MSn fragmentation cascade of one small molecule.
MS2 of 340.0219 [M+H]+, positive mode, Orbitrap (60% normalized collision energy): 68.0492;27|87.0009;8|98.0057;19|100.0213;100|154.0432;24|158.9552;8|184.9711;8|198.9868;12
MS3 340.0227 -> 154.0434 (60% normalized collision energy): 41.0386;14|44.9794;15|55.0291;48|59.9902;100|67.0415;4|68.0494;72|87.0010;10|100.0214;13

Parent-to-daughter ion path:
C12H15BrN5S+ -(C6H7BrN2)-> C6H8N3S+
{"formula": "C12H14BrN5S", "smiles": "Brc1cnn(CC2CN(c3nc(C4CC4)ns3)C2)c1"}
